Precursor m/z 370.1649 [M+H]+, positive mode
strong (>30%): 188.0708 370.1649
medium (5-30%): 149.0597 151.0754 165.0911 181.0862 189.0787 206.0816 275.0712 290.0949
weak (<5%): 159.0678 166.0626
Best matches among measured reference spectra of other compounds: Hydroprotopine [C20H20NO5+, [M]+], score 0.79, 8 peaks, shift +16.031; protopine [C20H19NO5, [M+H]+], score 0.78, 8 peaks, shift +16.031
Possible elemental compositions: C21H23NO5 (0.0 ppm), C16H24ClN5O3 (+2.3 ppm), C22H19N5O (-3.6 ppm), C22H24FNOS (+3.7 ppm); 31 CHNOPSFCl formulas within 5 ppm
Which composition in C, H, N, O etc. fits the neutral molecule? C21H23NO5
Identify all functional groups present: ketone; methoxy; tertiary amine; benzene ring
Resolved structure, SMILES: COc1ccc2c(c1OC)CN(C)CCc1cc3c(cc1C(=O)C2)OCO3
Name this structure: Allocryptopine
Reported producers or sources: Glaucium corniculatum, Eschscholzia californica, Corydalis yanhusuo, Chelidonium majus and others
MS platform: Orbitrap ID-X
CE: merged NCE 20/45/60
